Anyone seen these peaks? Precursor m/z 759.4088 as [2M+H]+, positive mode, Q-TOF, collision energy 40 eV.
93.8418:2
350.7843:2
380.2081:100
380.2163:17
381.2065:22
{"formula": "C21H25N5O2", "fragments": "380.2081 C21H26N5O2+"}
